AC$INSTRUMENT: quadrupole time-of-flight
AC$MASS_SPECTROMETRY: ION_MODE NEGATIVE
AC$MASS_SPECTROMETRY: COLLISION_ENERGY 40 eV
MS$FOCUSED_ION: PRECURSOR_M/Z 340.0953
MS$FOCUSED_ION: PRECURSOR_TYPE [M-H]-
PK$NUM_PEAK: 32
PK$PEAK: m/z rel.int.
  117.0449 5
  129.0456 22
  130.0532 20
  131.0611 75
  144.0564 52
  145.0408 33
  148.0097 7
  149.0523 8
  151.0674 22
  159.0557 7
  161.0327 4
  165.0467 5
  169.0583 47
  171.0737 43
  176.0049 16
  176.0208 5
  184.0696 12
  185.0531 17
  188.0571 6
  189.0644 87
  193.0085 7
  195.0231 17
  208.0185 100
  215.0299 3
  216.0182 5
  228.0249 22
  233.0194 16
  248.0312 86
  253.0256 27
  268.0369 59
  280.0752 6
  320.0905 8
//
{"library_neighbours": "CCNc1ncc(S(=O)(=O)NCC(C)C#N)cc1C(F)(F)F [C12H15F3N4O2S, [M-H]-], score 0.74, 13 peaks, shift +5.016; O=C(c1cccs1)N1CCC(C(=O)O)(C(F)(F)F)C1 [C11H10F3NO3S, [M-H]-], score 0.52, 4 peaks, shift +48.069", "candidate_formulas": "C12H18F3N3O3S (+1.4 ppm), C16H21FNO2PS (+3.3 ppm), C7H19ClF3N7OS (+3.9 ppm), C13H17FN5O3P (-8.0 ppm), C17H18ClF2NO2 (+9.3 ppm); 76 CHNOPSFCl formulas within 10 ppm", "formula": "C12H18F3N3O3S", "fragments": "268.0369 C8H9F3N3O2S-, 248.0312 C8H8F2N3O2S-, 189.0644 C8H8F3N2-", "smiles": "CCNc1ncc(S(=O)(=O)NC(CC)CO)cc1C(F)(F)F"}
